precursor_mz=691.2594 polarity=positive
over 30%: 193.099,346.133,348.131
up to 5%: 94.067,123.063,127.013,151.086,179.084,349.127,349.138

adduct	[2M+H]+
neutral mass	345.1244
formula	C18H20ClN3O2
precursor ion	C36H41Cl2N6O4+
fragments	346.133 C18H21ClN3O2+
groups	amide; secondary amine; benzene ring; piperazine; aryl chloride
smiles	Cc1nc(C2CC2)oc1C(=O)N1CCNCC1c1cccc(Cl)c1
instrument	Bruker timsTOF Pro 2
collision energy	20/40/60 eV combined
